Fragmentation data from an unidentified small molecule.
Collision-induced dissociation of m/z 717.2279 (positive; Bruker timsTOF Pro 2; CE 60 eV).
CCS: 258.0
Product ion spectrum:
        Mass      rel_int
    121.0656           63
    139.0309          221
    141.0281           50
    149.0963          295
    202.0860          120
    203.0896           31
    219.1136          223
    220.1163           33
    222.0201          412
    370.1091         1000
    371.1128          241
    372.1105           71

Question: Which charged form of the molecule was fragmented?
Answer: [2M+Na]+
Question: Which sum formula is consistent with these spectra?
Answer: C18H21NO4S
Question: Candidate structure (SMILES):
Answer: c1(C(=O)NC(C)c2ccc(OCC)cc2)ccccc1S(C)(=O)=O
